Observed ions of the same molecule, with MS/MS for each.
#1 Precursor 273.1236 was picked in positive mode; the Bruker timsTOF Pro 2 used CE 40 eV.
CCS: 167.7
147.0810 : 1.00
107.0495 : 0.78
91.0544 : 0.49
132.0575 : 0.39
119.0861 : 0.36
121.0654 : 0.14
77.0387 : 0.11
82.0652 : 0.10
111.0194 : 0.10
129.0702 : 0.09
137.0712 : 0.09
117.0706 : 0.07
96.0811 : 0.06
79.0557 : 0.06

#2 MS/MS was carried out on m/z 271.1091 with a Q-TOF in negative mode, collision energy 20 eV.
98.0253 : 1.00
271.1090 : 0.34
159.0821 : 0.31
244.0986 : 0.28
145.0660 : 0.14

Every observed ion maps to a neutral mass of 272.1163 from 273.1236 as [M+H]+, 272.1164 from 271.1091 as [M-H]-.
What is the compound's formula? C15H16N2O3. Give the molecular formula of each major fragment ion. from the [M+H]+ precursor, 147.0810 C10H11O+; 132.0575 C9H8O+; 119.0861 C9H11+; 107.0495 C7H7O+; 91.0544 C7H7+. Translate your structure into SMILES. O=C(CC(c1ccc(O)cc1)C1CC1)Nc1cnoc1.
